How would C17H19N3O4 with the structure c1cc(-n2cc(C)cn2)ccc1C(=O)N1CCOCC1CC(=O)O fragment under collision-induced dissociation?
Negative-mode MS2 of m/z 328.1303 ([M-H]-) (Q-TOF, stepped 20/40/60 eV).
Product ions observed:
below 5%: 201.066. 5-30%: 226.097; 199.088; 157.077. above 30% of base peak: 328.130; 284.139.
